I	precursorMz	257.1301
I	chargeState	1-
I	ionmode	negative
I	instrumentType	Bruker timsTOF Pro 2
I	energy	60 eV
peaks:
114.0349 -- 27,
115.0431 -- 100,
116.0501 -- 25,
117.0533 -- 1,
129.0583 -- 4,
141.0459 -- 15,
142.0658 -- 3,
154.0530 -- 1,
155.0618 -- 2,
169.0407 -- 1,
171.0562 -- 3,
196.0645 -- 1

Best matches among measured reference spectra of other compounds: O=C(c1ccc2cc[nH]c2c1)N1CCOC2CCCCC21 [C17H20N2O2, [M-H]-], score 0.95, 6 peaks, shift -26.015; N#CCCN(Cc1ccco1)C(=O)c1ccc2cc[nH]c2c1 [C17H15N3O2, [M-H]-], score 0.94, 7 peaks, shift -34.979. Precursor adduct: [M-H]-. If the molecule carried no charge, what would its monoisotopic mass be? 258.1368. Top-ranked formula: C15H18N2O2. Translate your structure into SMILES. CC1(C)COCCN1C(=O)c1cccc2[nH]ccc12.
